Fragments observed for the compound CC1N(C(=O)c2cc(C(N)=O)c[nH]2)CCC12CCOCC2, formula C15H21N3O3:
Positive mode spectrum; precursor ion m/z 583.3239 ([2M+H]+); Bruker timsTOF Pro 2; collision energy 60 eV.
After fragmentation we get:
292.1667  100 <C15H22N3O3+> / 156.1389  55 <C9H18NO+> / 137.0349  38 <C6H5N2O2+> / 249.1607  20 <C14H21N2O2+> / 182.1179  15 <C10H16NO2+> / 152.1075  8 <C9H14NO+> / 275.1406  6 <C15H19N2O3+> / 166.0617  6 <C7H8N3O2+> / 112.0757  5 <C6H10NO+> / 164.1069  5 <C10H14NO+> / 121.1012  5 <C9H13+> / 95.0856  4 <C7H11+> / 93.0701  4 <C7H9+> / 94.0292  3 <C5H4NO+> / 139.1125  3 <C9H15O+> / 140.1074  3 <C8H14NO+>
